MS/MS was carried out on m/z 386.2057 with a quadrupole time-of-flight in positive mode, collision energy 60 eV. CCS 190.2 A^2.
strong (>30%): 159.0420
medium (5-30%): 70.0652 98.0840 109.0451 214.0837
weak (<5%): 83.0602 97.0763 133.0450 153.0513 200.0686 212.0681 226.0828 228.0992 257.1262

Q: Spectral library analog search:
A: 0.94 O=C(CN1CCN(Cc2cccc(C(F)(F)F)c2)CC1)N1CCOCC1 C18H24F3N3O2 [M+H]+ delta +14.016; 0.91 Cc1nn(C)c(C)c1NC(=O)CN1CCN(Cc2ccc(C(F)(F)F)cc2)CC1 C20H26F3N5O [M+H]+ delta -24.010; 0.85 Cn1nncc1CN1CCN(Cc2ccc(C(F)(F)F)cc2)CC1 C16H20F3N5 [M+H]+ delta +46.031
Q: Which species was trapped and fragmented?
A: [M+H]+
Q: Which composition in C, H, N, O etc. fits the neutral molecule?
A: C19H26F3N3O2
Q: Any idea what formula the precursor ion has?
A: C19H27F3N3O2+
Q: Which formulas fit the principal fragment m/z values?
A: 214.0837 C11H11F3N+; 159.0420 C8H6F3+; 98.0840 C5H10N2+
Q: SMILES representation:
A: c1c(CN2CCN(CC(=O)N3CCOC(C)C3)CC2)cccc1C(F)(F)F
